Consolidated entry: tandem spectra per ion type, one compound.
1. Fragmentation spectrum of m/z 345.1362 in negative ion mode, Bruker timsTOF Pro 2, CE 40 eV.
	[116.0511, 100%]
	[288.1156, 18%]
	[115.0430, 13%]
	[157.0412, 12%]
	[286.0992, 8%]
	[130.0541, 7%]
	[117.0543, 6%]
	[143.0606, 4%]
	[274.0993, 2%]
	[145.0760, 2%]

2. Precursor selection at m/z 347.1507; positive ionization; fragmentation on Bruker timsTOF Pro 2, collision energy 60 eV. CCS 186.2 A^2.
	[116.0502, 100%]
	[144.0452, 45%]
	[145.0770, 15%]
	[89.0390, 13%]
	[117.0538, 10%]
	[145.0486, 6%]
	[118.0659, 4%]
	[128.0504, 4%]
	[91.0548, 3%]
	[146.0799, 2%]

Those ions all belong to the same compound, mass 346.1435 from 345.1362 as [M-H]-; 346.1434 from 347.1507 as [M+H]+.
FORMULA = C20H18N4O2
FRAGMENTS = from the [M+H]+ precursor, 145.0770 C9H9N2+; 144.0452 C9H6NO+; 128.0504 C9H6N+; 118.0659 C8H8N+; 116.0502 C8H6N+
SMILES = CNC(=O)Cn1ccc2ccc(NC(=O)c3ccc4cc[nH]c4c3)cc21
NAME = N-{1-[(methylcarbamoyl)methyl]-1H-indol-6-yl}-1H-indole-6-carboxamide
